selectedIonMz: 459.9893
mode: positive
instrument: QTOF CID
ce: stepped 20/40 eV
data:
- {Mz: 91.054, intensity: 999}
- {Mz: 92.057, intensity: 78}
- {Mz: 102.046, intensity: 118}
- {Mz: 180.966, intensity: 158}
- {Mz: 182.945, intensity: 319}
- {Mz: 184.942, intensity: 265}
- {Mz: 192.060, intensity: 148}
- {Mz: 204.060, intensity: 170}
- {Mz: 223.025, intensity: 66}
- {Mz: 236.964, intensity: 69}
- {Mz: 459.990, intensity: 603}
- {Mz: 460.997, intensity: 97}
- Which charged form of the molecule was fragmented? [M+H]+
- Write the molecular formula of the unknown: C18H14BrN5OS2
- Proposed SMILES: Brc1ccc(-c2nnc(CSc3nnc(NCc4ccccc4)s3)o2)cc1
